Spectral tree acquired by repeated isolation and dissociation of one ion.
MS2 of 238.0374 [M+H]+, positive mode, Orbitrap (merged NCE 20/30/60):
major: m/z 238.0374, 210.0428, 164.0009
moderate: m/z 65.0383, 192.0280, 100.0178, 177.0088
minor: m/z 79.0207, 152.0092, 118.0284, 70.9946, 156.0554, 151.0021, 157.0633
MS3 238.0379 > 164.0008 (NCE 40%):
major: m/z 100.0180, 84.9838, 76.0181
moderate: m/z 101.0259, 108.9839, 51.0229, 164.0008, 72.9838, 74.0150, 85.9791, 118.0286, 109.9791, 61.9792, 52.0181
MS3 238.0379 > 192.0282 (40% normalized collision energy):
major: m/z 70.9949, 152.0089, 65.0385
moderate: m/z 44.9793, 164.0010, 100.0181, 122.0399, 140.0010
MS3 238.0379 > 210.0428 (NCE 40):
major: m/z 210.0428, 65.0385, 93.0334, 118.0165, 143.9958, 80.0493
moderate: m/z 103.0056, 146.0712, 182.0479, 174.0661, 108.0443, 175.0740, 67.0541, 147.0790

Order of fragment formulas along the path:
C10H9ClN3O2+ -(C3H6O2)-> C7H3ClN3+
C10H9ClN3O2+ -(CO)-> C9H9ClN3O+
Formula: C10H8ClN3O2
Smiles: O=C(O)c1cc(C2CC2)nc2c(Cl)cnn12
